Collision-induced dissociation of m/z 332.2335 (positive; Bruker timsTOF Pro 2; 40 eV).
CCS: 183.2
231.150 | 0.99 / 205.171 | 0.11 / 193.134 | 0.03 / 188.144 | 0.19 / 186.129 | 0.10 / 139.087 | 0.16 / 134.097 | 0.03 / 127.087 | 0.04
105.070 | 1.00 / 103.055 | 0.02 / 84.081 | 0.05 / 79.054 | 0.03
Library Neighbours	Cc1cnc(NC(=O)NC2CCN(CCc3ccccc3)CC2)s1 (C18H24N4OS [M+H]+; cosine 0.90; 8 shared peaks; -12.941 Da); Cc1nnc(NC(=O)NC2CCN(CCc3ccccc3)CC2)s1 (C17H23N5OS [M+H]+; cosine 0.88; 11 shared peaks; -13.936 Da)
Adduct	[M+H]+
Formula	C19H29N3O2
Precursor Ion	C19H30N3O2+
Rdbe	7
Groups	alcohol; tertiary amine; urea; benzene ring; pyrrolidine
Smiles	O=C(NCC1CCN(CCc2ccccc2)C1)NCC1(O)CCC1
